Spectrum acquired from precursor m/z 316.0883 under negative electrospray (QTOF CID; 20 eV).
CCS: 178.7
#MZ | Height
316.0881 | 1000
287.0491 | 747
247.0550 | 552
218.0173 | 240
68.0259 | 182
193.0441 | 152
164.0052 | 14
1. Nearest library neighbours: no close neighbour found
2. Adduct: [M-H]-
3. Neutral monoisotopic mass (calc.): 317.0946
4. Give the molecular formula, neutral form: C14H15N5O2S
5. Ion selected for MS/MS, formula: C14H14N5O2S-
6. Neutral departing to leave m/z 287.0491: C2H5
7. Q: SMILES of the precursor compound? n1cnn(CCC(=O)Nc2nc3ccc(OCC)cc3s2)c1
